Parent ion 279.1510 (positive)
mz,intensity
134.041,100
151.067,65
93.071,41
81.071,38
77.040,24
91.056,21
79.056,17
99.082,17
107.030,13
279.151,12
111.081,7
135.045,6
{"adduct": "[M+H]+", "neutral_mass": "278.1431", "formula": "C15H19FN2O2", "fragments": "151.067 C8H8FN2+; 134.041 C8H5FN+; 111.081 C7H11O+; 107.030 C7H4F+; 99.082 C6H11O+; 81.071 C6H9+", "smiles": "N#Cc1cc(CNC2(CCO)CCOCC2)ccc1F", "instrument": "Bruker timsTOF Pro 2", "collision_energy": "20/40/60 eV combined", "ccs": "167.9"}
